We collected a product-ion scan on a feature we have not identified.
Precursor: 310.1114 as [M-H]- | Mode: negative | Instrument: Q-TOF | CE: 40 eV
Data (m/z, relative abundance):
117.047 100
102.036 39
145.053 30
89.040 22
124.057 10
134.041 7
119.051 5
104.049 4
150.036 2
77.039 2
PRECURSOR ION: C16H13FN5O-
FRAGMENTS: 134.041 C8H5FN-, 124.057 C7H7FN-, 89.040 C7H5-
FORMULA: C16H14FN5O
RDBE: 12
SMILES: N(C(=O)Cn1nnc(-c2ccccc2)n1)c1cc(F)ccc1C
